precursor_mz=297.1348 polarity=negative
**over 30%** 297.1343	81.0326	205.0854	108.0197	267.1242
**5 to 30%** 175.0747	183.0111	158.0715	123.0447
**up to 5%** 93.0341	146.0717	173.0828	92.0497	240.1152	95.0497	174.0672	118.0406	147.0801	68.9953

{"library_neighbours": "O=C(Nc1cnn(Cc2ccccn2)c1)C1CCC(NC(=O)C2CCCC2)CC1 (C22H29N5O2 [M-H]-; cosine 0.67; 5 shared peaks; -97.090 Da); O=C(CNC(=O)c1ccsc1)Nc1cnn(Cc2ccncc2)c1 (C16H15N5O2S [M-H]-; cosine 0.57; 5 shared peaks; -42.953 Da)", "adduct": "[M-H]-", "formula": "C16H18N4O2", "neutral_losses": "CH2O (formaldehyde) to 267.1242", "smiles": "C1C(C(=O)Nc2cnn(Cc3ccncc3)c2)C12CCOC2", "instrument": "Orbitrap ID-X", "collision_energy": "NCE 20/30/60 merged"}
